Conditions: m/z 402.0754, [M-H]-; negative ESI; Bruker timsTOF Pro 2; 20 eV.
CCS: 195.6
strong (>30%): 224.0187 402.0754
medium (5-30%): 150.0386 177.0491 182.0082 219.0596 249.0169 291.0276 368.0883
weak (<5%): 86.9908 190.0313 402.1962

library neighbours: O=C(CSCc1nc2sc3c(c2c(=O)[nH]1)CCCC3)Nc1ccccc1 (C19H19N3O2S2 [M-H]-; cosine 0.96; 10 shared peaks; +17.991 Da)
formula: C19H18FN3O2S2
precursor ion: C19H17FN3O2S2-
smiles: O=C(CSCc1nc2sc3c(c2c(=O)[nH]1)CCCC3)Nc1ccc(F)cc1
